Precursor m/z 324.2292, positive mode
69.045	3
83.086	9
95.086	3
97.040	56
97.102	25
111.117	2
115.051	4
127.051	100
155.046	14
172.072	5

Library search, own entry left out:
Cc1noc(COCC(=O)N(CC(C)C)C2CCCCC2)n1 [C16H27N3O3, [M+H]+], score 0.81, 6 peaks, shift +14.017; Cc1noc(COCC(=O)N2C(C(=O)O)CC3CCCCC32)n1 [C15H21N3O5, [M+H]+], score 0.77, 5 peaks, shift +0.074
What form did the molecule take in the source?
[M+H]+
Elemental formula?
C17H29N3O3
Top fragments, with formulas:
155.046 C6H7N2O3+; 127.051 C5H7N2O2+; 97.102 C7H13+; 97.040 C4H5N2O+; 83.086 C6H11+
What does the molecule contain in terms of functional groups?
amide
Report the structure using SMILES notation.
Cc1noc(COCC(=O)NC2CCCC(C(C)(C)C)CC2)n1
Instrument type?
Bruker timsTOF Pro 2
Collision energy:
40 eV
CCS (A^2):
188.2
